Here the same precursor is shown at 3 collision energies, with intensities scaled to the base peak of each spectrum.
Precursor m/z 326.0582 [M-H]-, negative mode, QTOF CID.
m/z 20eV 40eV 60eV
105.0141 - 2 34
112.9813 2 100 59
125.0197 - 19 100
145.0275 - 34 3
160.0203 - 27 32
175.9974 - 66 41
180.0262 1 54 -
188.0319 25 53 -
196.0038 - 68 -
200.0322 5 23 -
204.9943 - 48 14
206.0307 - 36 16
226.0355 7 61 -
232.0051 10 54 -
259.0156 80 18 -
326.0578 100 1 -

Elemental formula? C14H12F3N3OS
Structure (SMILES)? O=C(NCc1nnc(C2CC2)s1)c1ccc(C(F)F)c(F)c1
